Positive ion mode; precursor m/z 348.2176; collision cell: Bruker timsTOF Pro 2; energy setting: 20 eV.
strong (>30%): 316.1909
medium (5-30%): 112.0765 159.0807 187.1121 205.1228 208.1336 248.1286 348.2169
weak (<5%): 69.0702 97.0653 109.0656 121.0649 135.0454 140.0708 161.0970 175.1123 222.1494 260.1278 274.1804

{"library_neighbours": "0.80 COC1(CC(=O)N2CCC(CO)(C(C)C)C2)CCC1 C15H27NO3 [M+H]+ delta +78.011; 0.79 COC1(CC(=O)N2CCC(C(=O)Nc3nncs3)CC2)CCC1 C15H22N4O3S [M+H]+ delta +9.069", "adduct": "[M+H]+", "neutral_mass": "347.2097", "candidate_formulas": "C17H30FNO5 (-1.4 ppm), C20H29NO4 (+1.9 ppm), C20H30ClN3 (-7.2 ppm), C16H31FN3O2P (-10.0 ppm); 22 CHNOPSFCl formulas within 10 ppm", "formula": "C20H29NO4", "precursor_ion": "C20H30NO4+", "neutral_losses": "CH4O (methanol) to 316.1909", "smiles": "COc1ccc(C2(CNC(=O)CC3(OC)CCC3)CCOCC2)cc1"}
